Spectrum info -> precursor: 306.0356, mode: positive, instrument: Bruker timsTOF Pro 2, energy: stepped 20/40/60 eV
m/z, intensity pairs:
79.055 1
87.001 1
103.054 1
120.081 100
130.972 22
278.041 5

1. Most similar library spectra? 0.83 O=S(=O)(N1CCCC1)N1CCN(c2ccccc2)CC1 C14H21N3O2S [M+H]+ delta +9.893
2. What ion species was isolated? [M+H-NH3]+
3. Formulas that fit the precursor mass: C15H15ClN2O2S (+1.9 ppm), C9H19FO7S2 (-2.3 ppm), C13H8F6N2O (+2.5 ppm), C14H4F2N8 (+6.8 ppm), C16H16ClO3P (+7.2 ppm); 96 CHNOPSFCl formulas within 10 ppm
4. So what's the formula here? C15H15ClN2O2S
5. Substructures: amide; benzene ring; thiophene; aryl chloride
6. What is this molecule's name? 2-[2-(5-chlorothiophen-2-yl)acetamido]-2-phenylpropanamide
7. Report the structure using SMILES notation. CC(NC(=O)Cc1ccc(Cl)s1)(C(N)=O)c1ccccc1
